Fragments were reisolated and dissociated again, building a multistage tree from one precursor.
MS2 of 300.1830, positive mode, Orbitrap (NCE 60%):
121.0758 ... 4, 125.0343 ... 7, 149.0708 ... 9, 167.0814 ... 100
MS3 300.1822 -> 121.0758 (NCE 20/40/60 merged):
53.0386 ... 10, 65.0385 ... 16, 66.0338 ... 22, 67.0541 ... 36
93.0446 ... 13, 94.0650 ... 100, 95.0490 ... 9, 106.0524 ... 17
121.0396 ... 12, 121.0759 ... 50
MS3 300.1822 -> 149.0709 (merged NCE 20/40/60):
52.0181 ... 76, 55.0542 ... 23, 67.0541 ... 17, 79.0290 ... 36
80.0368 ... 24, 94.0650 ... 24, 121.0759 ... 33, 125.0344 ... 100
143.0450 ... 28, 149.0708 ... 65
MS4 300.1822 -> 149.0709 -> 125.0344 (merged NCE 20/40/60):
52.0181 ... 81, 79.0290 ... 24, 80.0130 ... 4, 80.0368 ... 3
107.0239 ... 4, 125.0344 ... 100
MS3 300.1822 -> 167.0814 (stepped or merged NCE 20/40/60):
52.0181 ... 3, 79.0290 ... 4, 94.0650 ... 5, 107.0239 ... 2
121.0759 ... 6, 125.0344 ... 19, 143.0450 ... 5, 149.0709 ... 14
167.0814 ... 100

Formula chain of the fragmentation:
C16H22N5O+ -(C9H13N3O)-> C7H9N2+
C16H22N5O+ -(C8H13N3)-> C8H9N2O+
{"adduct": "[M+H]+", "formula": "C16H21N5O", "smiles": "O=C(c1cn2c(n1)CCCC2)N1CCC(c2ccn[nH]2)CC1"}
